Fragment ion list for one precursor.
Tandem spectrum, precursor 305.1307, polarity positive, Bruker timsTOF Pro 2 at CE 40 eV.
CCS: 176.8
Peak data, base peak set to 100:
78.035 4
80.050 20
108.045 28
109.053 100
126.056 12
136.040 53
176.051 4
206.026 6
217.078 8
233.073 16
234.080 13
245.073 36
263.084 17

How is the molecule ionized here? [M+H]+. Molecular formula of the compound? C16H17FN2O3. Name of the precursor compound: N-[4-fluoro-2-(propan-2-yloxy)phenyl]-1-methyl-2-oxo-1,2-dihydropyridine-4-carboxamide. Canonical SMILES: CC(C)Oc1cc(F)ccc1NC(=O)c1ccn(C)c(=O)c1.
